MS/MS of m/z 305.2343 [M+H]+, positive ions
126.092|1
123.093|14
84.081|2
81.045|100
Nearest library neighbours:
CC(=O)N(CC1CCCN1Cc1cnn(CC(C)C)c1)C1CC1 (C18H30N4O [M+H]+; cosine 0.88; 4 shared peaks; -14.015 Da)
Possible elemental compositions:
C14H29FN4O2 (-1.4 ppm), C17H28N4O (+2.3 ppm), C17H36S2 (+3.9 ppm), C10H25FN10 (+7.4 ppm); 8 CHNOPSFCl formulas within 10 ppm
Chemical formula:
C17H28N4O
Can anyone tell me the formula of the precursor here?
C17H29N4O+
Exercise: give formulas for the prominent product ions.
123.093 C7H11N2+, 81.045 C4H5N2+
Substructures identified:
amide; tertiary amine; pyrrolidine; pyrazole
Give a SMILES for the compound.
CCCn1cc(CN2CCCC2CN(C(C)=O)C2CC2)cn1
Which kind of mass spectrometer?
Bruker timsTOF Pro 2
CE:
60 eV
CCS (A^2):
173.1
